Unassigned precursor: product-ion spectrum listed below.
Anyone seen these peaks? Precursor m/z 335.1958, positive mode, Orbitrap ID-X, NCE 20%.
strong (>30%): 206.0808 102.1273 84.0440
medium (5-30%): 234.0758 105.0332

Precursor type [M+H]+; M(neutral) = 335.1958 - 1.0073 = 334.1885 Da.
Within 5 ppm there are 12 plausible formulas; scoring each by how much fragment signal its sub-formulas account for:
C13H27ClN6O2 +0.4 ppm, 82%
C12H27N6O3P +0.9 ppm, 67%
C16H28F2N2OS -1.5 ppm, 95%
C18H26N2O4 -2.2 ppm, 100%
C11H26N8O2S -4.2 ppm, 95%
The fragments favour C18H26N2O4 (-2.2 ppm; RDBE 7).
The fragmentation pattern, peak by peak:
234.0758 C12H12NO4+, loss of C6H15N
206.0808 C11H12NO3+, loss of C7H15NO
105.0332 C7H5O+, loss of C11H22N2O3; benzoyl
102.1273 C6H16N+, loss of C12H11NO4
84.0440 C4H6NO+, loss of C14H21NO3
Substructure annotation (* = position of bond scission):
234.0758 *C(=O)C(CCC(=O)O)NC(=O)c1ccccc1
206.0808 *C(CCC(=O)O)NC(=O)c1ccccc1
105.0332 *C(=O)c1ccccc1
102.1273 *N(CCC)CCC
Which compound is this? proglumide, C18H26N2O4, SMILES CCCN(CCC)C(=O)C(CCC(=O)O)NC(=O)c1ccccc1.
Likely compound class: Organic acids and derivatives > Carboxylic acids and derivatives > Amino acids, peptides, and analogues
